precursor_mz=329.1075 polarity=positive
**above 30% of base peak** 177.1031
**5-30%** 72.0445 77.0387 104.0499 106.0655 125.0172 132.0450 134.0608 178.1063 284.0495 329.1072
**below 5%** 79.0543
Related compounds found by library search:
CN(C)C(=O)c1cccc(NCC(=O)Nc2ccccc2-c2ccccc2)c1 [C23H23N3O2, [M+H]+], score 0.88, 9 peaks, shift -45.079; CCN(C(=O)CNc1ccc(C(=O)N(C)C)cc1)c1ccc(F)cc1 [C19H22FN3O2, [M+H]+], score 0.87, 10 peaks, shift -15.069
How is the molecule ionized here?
[M+H]+
What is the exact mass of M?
328.0994
Molecular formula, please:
C16H16N4O2S
Motif-indicating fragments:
77.0387 = phenyl
Suggested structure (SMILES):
CN(C)C(=O)c1cccc(NCc2nc(-c3cccs3)no2)c1
Name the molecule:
N,N-dimethyl-3-({[3-(thiophen-2-yl)-1,2,4-oxadiazol-5-yl]methyl}amino)benzamide
Instrument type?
Bruker timsTOF Pro 2
Which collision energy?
stepped 20/40/60 eV
CCS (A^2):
173.7
